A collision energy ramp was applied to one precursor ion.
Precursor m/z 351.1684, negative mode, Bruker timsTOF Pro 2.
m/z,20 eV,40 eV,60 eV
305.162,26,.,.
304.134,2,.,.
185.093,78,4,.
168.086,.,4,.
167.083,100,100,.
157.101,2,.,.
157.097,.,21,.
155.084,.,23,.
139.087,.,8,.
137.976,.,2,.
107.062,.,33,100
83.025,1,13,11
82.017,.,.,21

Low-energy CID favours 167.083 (C8H11N2O2-), whereas high-energy CID favours 107.062 (C6H7N2-).
Adduct: [M+HCOO]-
Fragments: 305.162 C15H21N4O3-; 185.093 C8H13N2O3-; 167.083 C8H11N2O2-; 157.097 C7H13N2O2-; 155.084 C7H11N2O2-; 107.062 C6H7N2-; 83.025 C3H3N2O-
Formula: C15H22N4O3
Smiles: C1CCCN(CC(=O)NCCc2nccnc2C)C(=O)C1O
